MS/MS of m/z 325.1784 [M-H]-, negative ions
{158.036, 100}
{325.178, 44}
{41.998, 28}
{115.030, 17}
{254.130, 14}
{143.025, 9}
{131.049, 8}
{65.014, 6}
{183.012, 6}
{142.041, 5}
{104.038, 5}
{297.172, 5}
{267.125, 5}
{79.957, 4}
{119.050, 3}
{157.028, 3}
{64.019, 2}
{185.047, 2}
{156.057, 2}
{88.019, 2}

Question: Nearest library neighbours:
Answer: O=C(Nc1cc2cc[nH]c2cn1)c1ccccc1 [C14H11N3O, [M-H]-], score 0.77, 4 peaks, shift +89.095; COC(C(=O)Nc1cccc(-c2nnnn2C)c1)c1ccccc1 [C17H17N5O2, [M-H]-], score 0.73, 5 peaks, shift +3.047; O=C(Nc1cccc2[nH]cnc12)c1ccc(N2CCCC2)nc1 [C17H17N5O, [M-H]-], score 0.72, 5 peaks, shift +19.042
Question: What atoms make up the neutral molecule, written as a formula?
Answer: C17H22N6O
Question: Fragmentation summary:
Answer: 115.030 C7H3N2-, 65.014 C3HN2-, 41.998 CNO-
Question: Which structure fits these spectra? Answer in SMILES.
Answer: CCn1nnnc1-c1cccc(NC(=O)N2CCC(C3CC3)C2)c1
Question: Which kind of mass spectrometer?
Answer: Orbitrap ID-X, MSn scans merged into one pseudo-MS2
Question: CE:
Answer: NCE 20/40/45/60 merged
